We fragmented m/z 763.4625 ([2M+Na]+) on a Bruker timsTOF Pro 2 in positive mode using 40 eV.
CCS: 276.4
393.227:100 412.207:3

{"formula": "C21H30N4O2"}
